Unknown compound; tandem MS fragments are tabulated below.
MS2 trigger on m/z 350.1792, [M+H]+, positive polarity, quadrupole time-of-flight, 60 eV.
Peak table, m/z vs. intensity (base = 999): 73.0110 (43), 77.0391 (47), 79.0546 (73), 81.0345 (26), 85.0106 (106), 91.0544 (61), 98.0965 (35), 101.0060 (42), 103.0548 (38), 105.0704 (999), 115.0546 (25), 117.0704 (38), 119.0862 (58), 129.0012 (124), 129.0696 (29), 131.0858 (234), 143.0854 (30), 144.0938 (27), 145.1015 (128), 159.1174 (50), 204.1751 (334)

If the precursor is [M+H]+, then M = 350.1792 - 1.0073 = 349.1719 Da.
Got 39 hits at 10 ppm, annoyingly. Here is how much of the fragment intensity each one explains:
C14H22F3N5O2 -1.8 ppm, 93%
C19H27NO3S +2.2 ppm, 100%
C13H28N5O2PS +5.1 ppm, 97%
C12H24FN7O2S +6.6 ppm, 97%
C15H23N7OS +9.9 ppm, 95%
Record: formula C19H27NO3S; mass accuracy +2.2 ppm; RDBE 7; chosen by fragment support.
Fragment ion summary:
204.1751 C14H22N+, loss of C5H6O3S
145.1015 C11H13+, loss of C8H15NO3S
131.0858 C10H11+, loss of C9H17NO3S
129.0012 C5H5O2S+, loss of C14H23NO
105.0704 C8H9+, loss of C11H19NO3S
91.0544 C7H7+, loss of C12H21NO3S; benzyl/tropylium
79.0546 C6H7+, loss of C13H21NO3S
Here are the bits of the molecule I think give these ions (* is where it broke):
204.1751 *N1CCC(CCc2ccc(C)cc2)CC1
131.0858 *C(*)CCc1ccc(C)cc1
105.0704 *Cc1ccc(C)cc1
91.0544 *c1ccc(C)cc1
The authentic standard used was 3-{4-[2-(4-methylphenyl)ethyl]piperidine-1-carbonyl}-1lambda6-thiolane-1,1-dione, C19H27NO3S, SMILES Cc1ccc(CCC2CCN(C(=O)C3CCS(=O)(=O)C3)CC2)cc1.
